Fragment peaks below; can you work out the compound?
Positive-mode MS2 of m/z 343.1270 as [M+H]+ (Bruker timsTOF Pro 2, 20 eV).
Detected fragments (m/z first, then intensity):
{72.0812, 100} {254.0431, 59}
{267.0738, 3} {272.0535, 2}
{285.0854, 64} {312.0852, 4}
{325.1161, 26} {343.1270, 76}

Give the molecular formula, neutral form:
C16H17F3N2O3
Resolved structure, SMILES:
C(=O)(c1nc(-c2cccc(C(F)(F)F)c2)oc1C)N(C)C(C)CO
